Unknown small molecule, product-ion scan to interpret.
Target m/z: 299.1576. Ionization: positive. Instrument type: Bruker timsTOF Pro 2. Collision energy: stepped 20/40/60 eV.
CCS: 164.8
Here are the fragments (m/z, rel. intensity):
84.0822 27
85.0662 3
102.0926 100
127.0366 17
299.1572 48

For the [M+H]+ case the neutral comes to 299.1576 - 1.0073 = 298.1503 Da.
Taking C15H20F2N2O2 from the 26 candidates at 10 ppm (+3.5 ppm error, RDBE 6).
Fragment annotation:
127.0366 C7H5F2+, loss of C8H16N2O2
102.0926 C5H12NO+, loss of C10H9F2NO
85.0662 C5H9O+, loss of C10H12F2N2O
84.0822 C5H10N+, loss of C10H11F2NO2
The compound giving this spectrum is (2R)-N-[2-(3,4-difluorophenyl)propyl]-2-(hydroxymethyl)pyrrolidine-1-carboxamide, C15H20F2N2O2, SMILES CC(CNC(=O)N1CCCC1CO)c1ccc(F)c(F)c1.
